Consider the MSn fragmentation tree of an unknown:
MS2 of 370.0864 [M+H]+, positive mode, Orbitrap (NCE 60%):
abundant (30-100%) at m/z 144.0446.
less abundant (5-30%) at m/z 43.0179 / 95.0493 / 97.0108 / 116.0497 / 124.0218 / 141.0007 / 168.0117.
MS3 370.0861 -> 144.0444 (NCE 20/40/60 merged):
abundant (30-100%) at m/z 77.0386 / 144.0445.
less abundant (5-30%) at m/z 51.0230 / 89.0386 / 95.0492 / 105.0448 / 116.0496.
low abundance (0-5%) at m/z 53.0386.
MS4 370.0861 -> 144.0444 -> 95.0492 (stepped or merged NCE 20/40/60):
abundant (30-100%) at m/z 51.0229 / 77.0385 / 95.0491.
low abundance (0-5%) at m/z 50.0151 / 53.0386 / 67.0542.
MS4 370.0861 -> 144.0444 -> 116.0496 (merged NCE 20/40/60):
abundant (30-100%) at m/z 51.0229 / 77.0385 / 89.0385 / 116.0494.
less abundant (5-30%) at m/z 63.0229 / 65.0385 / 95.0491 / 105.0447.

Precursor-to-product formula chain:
C18H16N3O4S+ -(C9H10N2O3S)-> C9H6NO+ -(CO)-> C8H6N+
1. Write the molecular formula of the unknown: C18H15N3O4S
2. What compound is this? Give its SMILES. CC(=NNC(=O)c1c(-c2ccccc2)noc1C)c1ccc(C(=O)O)s1
